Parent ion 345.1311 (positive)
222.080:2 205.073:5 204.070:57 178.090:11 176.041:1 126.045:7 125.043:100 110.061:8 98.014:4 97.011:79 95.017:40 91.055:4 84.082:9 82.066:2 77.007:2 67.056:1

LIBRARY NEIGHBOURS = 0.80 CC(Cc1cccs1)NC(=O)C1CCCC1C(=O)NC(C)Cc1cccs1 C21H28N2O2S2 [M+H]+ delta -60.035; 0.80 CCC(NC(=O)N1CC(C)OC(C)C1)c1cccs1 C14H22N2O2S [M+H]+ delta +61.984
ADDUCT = [M+H]+
CANDIDATE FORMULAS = C23H20OS (+1.0 ppm), C15H24N2O3S2 (+2.9 ppm), C13H21N4O5P (-3.3 ppm); 78 CHNOPSFCl formulas within 10 ppm
FORMULA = C15H24N2O3S2
FRAGMENTS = 204.070 C8H14NO3S+, 178.090 C7H16NO2S+, 125.043 C7H9S+, 110.061 C6H8NO+, 97.011 C5H5S+, 95.017 C2H7O2S+, 84.082 C5H10N+
DIAGNOSTIC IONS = 84.082 = tetrahydropyridinium (piperidine type)
GROUPS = sulfone; urea; piperidine; thiophene
SMILES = CCC(NC(=O)N1CCC(S(=O)(=O)CC)CC1)c1cccs1
INSTRUMENT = Bruker timsTOF Pro 2
COLLISION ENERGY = 40 eV
CCS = 175.3
